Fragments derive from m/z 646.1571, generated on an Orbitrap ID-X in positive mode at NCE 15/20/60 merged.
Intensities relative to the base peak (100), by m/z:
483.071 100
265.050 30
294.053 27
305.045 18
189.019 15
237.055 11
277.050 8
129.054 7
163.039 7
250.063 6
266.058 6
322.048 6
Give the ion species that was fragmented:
[M+NH4]+
Neutral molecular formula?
C33H24O13
Compound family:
Coumarin glycosides
Q: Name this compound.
Edgeworoside A
Best-matching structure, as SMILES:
C1(O)C(C)OC(Oc2ccc3ccc(=O)oc3c2-c2c(O)ccc3cc(Oc4ccc5ccc(=O)oc5c4)c(=O)oc23)C(O)C1O
Which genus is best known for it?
Edgeworthia
